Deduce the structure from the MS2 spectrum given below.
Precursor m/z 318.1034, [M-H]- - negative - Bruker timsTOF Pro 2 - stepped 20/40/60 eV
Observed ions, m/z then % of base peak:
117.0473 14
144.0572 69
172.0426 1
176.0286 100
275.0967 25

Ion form [M-H]-; neutral M computed as 318.1034 + 1.0073 = 319.1107.
formula_candidates=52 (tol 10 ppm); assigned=C14H17N5O2S; error=+1.2 ppm; rdbe=9
Assigned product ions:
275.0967 C13H15N4OS-, loss of isocyanic acid (CHNO)
176.0286 C8H6N3S-, loss of C6H10N2O2
144.0572 C8H6N3-, loss of C6H10N2O2S
Bond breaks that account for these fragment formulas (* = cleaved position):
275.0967 *NC(=O)C(Sc1nncn1-c1ccccc1)C(C)C
176.0286 *Sc1nncn1-c1ccccc1
144.0572 *c1nncn1-c1ccccc1
So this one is {3-methyl-2-[(4-phenyl-4H-1,2,4-triazol-3-yl)sulfanyl]butanoyl}urea, C14H17N5O2S, with SMILES n1cn(-c2ccccc2)c(SC(C(=O)NC(N)=O)C(C)C)n1.
